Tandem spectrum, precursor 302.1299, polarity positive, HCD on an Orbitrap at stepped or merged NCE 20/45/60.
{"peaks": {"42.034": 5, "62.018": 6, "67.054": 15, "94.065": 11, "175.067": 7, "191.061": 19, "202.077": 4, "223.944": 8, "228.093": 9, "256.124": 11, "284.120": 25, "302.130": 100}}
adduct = [M+H]+
formula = C16H16FN3O2
precursor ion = C16H17FN3O2+
fragments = 284.120 C16H15FN3O+; 256.124 C15H15FN3+; 228.093 C13H11FN3+; 94.065 C6H8N+; 67.054 C5H7+
neutral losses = H2O (water) to 284.120, CH2O2 (formic acid (or H2O + CO)) to 256.124
name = 1-[6-(4-fluorophenyl)pyridazin-3-yl]piperidine-3-carboxylic acid
smiles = O=C(O)C1CCCN(c2ccc(-c3ccc(F)cc3)nn2)C1
